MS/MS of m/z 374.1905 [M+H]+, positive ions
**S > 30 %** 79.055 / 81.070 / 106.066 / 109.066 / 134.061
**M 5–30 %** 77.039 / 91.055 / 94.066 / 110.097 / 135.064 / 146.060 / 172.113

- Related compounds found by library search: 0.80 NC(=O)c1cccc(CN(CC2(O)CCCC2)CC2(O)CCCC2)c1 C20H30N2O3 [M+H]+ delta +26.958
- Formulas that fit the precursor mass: C16H30ClF2NO4 (+0.2 ppm), C20H27N3O2S (+2.2 ppm), C12H31N5O4S2 (+4.0 ppm); 68 CHNOPSFCl formulas within 10 ppm
- Provide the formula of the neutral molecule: C20H27N3O2S
- Key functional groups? amide; secondary amine; thioether; benzene ring; piperidine
- Annotated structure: Cc1c(NC(=O)C2CC23CCNCC3)cccc1C(=O)N1CCSCC1
- Instrument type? Bruker timsTOF Pro 2
- Energy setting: 60 eV
- CCS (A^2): 188.0
